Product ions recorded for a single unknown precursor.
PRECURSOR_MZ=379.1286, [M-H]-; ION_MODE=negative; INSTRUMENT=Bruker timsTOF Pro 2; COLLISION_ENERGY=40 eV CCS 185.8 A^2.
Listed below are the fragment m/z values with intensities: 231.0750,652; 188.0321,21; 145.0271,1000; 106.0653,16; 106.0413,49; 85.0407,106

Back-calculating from [M-H]-, 379.1286 + 1.0073 yields a neutral mass of 380.1359 Da.
formula_candidates=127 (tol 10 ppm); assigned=C19H19F3N2O3; error=+2.9 ppm; rdbe=10
My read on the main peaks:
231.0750 C10H10F3N2O-, loss of C9H8O2
145.0271 C7H4F3-, loss of C12H14N2O3
106.0413 C7H6O-, loss of C12H12F3N2O2
85.0407 C3H5N2O-, loss of C16H13F3O2
Assign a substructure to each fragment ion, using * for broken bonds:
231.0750 *NCCNC(=O)c1ccc(C(F)(F)F)cc1
145.0271 *c1ccc(C(F)(F)F)cc1
106.0413 *c1ccc(OC)cc1
What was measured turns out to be COc1ccc(CC(=O)NCCNC(=O)c2ccc(C(F)(F)F)cc2)cc1, i.e. C19H19F3N2O3.
